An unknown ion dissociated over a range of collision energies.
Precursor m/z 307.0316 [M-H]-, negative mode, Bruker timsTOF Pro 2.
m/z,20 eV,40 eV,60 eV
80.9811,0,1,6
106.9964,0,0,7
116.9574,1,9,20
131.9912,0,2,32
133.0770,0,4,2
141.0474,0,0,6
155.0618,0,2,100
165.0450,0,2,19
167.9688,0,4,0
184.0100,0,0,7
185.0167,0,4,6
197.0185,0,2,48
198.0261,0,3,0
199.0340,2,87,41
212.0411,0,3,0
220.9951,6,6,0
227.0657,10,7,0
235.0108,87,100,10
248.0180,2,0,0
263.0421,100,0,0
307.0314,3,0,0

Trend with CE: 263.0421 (C13H12ClN2S-) dominant early, 155.0618 (C10H7N2-) dominant late.
{"formula": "C14H13ClN2O2S", "smiles": "CC(C)c1nc(C=Cc2cc(Cl)cs2)ncc1C(=O)O", "name": "2-[2-(4-chlorothiophen-2-yl)ethenyl]-4-(propan-2-yl)pyrimidine-5-carboxylic acid"}
